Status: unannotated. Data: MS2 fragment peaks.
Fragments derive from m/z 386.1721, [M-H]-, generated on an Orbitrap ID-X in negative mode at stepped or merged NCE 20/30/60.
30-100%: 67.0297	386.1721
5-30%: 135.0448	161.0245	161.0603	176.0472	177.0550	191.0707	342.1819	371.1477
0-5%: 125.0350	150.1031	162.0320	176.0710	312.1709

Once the [M-H]- adduct is accounted for, M = 386.1721 + 1.0073 = 387.1794 Da.
Within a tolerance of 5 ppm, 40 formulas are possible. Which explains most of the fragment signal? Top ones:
C20H25N3O5 -0.1 ppm, 100%
C13H25N9O3S -1.9 ppm, 100%
C15H26ClN7O3 +2.1 ppm, 100%
C14H26N7O4P +2.6 ppm, 100%
C17H26FN3O6 -3.1 ppm, 100%
Candidate C20H25N3O5 preferred (-0.1 ppm, RDBE 10); candidates such as C13H25N9O3S achieve the same coverage only with more heteroatom kinds.
Annotated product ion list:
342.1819 C19H24N3O3-, loss of carbon dioxide (CO2)
191.0707 C11H11O3-, loss of C9H13N3O2
177.0550 C10H9O3-, loss of C10H15N3O2
135.0448 C8H7O2-, loss of C12H17N3O3
67.0297 C3H3N2-, loss of C17H21NO5
Product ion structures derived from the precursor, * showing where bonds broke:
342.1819 *c1cnn(C2CCN(C(=O)CCc3cccc(OC)c3OC)CC2)c1
191.0707 *C(=O)CCc1cccc(OC)c1OC
135.0448 *c1cccc(OC)c1OC
67.0297 *c1cnn(*)c1
This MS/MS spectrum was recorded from COc1cccc(CCC(=O)N2CCC(n3cc(C(=O)O)cn3)CC2)c1OC, which has the formula C20H25N3O5.
